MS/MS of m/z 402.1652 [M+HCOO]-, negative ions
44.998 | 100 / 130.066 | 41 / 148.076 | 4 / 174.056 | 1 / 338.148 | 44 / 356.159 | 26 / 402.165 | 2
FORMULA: C17H22F3N3O2
FRAGMENTS: 356.159 C17H21F3N3O2-, 338.148 C17H19F3N3O-, 148.076 C9H10NO-, 130.066 C9H8N-
NEUTRAL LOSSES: CH2O2 (formic acid from the adduct) to 356.159
SMILES: O=C(NCC1CCN(CC(F)(F)F)C1)NC1c2ccccc2CC1O
INSTRUMENT: Orbitrap ID-X
COLLISION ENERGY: NCE 20
